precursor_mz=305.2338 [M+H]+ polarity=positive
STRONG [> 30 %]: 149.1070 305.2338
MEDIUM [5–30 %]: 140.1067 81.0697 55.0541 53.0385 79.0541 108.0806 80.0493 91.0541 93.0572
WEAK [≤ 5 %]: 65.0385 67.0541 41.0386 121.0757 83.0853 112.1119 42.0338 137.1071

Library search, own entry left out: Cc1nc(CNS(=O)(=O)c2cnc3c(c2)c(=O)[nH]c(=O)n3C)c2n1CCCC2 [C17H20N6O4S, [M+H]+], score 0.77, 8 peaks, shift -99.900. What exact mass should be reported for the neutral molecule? 304.2263. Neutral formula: C17H28N4O. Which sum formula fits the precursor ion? C17H29N4O+. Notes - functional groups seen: amide; tertiary amine; piperidine; imidazole. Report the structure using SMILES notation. Cc1nc(CNC(=O)C2CCN(C)C(C)C2)c2n1CCCC2. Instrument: Orbitrap ID-X, MSn scans merged into one pseudo-MS2. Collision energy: NCE 20/30/40/60 merged.
